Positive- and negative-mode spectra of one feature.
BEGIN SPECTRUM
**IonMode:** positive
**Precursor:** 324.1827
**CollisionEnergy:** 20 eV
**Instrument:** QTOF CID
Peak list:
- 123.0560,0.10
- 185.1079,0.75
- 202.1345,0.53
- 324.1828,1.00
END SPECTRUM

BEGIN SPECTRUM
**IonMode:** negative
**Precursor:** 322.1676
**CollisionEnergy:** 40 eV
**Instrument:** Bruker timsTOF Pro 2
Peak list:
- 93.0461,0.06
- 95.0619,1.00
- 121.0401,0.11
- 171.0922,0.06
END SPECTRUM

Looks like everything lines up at 323.1754 from 324.1827 as [M+H]+; 323.1749 from 322.1676 as [M-H]- neutral.
{"formula": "C18H21N5O", "fragments": "from the [M+H]+ precursor, 202.1345 C12H16N3+, 185.1079 C12H13N2+, 123.0560 C6H7N2O+", "smiles": "Cc1cc(C)n(-c2ccccc2CNC(=O)Cc2cc(C)[nH]n2)n1"}
